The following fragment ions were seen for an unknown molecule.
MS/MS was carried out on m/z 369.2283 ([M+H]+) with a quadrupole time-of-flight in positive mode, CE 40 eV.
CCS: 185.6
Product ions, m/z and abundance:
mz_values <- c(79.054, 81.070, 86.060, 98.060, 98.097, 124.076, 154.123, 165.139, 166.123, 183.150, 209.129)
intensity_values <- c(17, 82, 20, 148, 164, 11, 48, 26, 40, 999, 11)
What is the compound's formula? C21H28N4O2
Enter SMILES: O=C1CCCN1CC1CCCCN1C(=O)NCCc1ccc2[nH]ccc2c1
Any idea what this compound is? N-[2-(1H-indol-5-yl)ethyl]-2-[(2-oxopyrrolidin-1-yl)methyl]piperidine-1-carboxamide
